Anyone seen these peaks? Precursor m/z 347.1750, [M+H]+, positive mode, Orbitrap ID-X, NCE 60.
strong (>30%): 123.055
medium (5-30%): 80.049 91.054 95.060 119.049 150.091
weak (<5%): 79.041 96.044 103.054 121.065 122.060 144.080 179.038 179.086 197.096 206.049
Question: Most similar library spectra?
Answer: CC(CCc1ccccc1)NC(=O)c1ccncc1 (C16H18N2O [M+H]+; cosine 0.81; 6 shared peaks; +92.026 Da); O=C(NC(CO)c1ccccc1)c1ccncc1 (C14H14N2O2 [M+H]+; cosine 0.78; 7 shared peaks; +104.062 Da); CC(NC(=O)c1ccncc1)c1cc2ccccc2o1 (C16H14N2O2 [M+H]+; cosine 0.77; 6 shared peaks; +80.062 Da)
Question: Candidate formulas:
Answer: C22H22N2O2 (-1.2 ppm), C17H23ClN6 (+1.3 ppm), C10H25F2N6O3P (-4.8 ppm); 25 CHNOPSFCl formulas within 5 ppm
Question: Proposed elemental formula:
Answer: C22H22N2O2
Question: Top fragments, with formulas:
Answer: 150.091 C9H12NO+, 123.055 C6H7N2O+, 119.049 C8H7O+, 95.060 C5H7N2+, 91.054 C7H7+, 80.049 C5H6N+, 79.041 C5H5N+
Question: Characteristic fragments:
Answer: 91.054 = benzyl/tropylium
Question: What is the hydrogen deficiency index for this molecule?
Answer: 13
Question: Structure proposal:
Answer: CCOc1ccc(C(Cc2ccccc2)NC(=O)c2ccncc2)cc1
